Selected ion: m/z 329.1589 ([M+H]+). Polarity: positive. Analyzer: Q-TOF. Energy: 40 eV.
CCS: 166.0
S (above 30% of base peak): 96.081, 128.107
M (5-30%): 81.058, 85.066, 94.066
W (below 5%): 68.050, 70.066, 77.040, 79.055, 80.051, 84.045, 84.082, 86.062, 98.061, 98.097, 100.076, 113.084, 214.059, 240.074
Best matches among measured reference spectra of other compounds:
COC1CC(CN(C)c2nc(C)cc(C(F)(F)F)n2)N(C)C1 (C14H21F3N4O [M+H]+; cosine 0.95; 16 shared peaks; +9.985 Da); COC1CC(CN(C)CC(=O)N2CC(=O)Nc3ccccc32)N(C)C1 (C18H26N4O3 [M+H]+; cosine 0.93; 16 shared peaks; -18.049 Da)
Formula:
C15H19F3N4O
Which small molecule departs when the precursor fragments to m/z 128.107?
C8H6F3N3
2D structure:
COC1CC(CN(C)c2nc(C(F)(F)F)ccc2C#N)N(C)C1
